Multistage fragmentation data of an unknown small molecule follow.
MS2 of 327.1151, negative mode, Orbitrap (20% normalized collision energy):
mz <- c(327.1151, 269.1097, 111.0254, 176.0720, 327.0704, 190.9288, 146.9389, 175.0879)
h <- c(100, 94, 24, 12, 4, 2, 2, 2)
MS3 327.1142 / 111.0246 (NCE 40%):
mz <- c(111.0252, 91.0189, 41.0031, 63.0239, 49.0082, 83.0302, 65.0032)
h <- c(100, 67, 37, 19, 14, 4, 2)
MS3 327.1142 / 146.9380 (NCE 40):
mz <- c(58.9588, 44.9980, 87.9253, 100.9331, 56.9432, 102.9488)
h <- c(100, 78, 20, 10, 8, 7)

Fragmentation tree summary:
C18H16FN2O3-, minus C9H13FN2O3 gives C9H3-
ADDUCT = [M-H]-
FORMULA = C18H17FN2O3
SMILES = CN1C(=O)CCc2cc(NC(=O)COc3ccc(F)cc3)ccc21
